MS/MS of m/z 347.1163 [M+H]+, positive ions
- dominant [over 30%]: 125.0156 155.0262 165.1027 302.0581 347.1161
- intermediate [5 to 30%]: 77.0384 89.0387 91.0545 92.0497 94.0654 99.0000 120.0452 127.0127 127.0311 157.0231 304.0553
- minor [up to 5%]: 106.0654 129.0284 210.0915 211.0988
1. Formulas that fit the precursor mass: C18H19ClN2O3 (+1.7 ppm), C13H24F2O4S2 (+1.8 ppm), C13H28Cl2N2S2 (+5.6 ppm); 91 CHNOPSFCl formulas within 10 ppm
2. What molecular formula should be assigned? C18H19ClN2O3
3. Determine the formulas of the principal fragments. 302.0581 C16H13ClNO3+; 165.1027 C9H13N2O+; 155.0262 C8H8ClO+; 125.0156 C7H6Cl+; 120.0452 C7H6NO+; 94.0654 C6H8N+; 91.0545 C7H7+; 89.0387 C7H5+
4. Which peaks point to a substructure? 125.0156 = chlorobenzyl, 91.0545 = benzyl/tropylium, 77.0384 = phenyl
5. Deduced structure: CCNC(=O)c1cccc(NC(=O)Cc2cc(Cl)ccc2OC)c1
6. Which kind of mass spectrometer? Bruker timsTOF Pro 2
7. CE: 20/40/60 eV combined
8. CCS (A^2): 189.8
